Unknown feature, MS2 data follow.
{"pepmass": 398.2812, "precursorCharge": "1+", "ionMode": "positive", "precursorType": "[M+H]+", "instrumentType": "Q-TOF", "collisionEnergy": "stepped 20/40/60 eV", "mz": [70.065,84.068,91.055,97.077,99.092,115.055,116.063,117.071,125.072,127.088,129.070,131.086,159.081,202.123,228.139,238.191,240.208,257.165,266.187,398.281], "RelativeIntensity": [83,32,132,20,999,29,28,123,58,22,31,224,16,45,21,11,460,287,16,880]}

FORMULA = C24H35N3O2
SMILES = CC1CCCC(NC(=O)CN2CCN(C(=O)CC3CC3c3ccccc3)CC2)C1
